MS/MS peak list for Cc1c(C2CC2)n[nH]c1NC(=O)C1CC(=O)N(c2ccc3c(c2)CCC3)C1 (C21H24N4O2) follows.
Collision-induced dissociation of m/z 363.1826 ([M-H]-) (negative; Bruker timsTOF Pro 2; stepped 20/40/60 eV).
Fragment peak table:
132.082 6
136.088 34
146.071 2
162.068 26
172.089 4
174.104 10
186.091 3
190.099 22
218.094 100
226.088 13
230.094 8
363.183 86
CCS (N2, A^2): 204.7
